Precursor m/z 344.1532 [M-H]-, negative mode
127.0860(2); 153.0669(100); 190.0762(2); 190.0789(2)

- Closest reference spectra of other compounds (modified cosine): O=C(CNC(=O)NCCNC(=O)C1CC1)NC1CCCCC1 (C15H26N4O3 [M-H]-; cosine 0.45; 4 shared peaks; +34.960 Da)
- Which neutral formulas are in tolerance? C14H29F2NO2S2 (-0.9 ppm), C17H20FN5O2 (+1.1 ppm), C10H28N5O4PS (+1.5 ppm), C16H25ClFN3O2 (-4.2 ppm), C12H23N7O3S (+6.3 ppm); 47 CHNOPSFCl formulas within 10 ppm
- Give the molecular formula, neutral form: C17H20FN5O2
- Fragment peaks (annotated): 153.0669 C7H9N2O2-
- Going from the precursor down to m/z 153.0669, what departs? C10H10FN3
- Hydrogen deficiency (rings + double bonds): 10
- What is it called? N-(cyclopropylmethyl)-2-({[1-(3-fluorophenyl)-5-methyl-1H-pyrazol-3-yl]carbamoyl}amino)acetamide
- Predicted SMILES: Cc1cc(NC(=O)NCC(=O)NCC2CC2)nn1-c1cccc(F)c1
- MS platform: Bruker timsTOF Pro 2
- Collision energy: stepped 20/40/60 eV
- CCS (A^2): 186.8
